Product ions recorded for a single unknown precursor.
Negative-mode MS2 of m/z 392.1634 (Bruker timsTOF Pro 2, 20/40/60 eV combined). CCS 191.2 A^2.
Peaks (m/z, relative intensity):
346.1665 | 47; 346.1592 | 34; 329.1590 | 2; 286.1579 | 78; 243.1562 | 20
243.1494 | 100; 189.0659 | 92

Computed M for [M+HCOO]-: 392.1634 - 44.9982 = 347.1652
Accurate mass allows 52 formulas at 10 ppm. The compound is C18H25N3O2S (-4.5 ppm, 8 rings plus double bonds).
Fragment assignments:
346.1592 C18H24N3O2S-, loss of formic acid from the adduct (CH2O2)
243.1494 C15H19N2O-, loss of C4H7NO3S
189.0659 C10H9N2O2-, loss of C9H17NO2S
Confirmed: NC(=O)NC(Cc1ccccc1)C(=O)N1CCSC2CCCCC21 (C18H25N3O2S).
